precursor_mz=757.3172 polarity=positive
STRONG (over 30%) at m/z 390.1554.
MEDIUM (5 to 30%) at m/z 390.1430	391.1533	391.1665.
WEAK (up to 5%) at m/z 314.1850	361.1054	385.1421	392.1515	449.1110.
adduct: [2M+Na]+
formula: C19H21N5O3
instrument: Bruker timsTOF Pro 2
collision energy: 20 eV
ccs: 263.4
